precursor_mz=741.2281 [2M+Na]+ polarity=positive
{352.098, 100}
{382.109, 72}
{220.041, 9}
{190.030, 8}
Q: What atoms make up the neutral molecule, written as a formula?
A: C19H21NO4S
Q: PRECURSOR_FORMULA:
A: C38H42N2NaO8S2+
Q: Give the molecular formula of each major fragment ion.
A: 382.109 C19H21NNaO4S+, 352.098 C18H19NNaO3S+, 220.041 C9H11NNaO2S+
Q: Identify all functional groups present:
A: amide, benzene ring, thiophene
Q: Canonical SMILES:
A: CC(C)(NC(=O)CC1OCCc2ccsc21)c1ccc2c(c1)OCO2
Q: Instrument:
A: Bruker timsTOF Pro 2
Q: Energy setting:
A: 60 eV
Q: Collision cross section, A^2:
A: 245.9
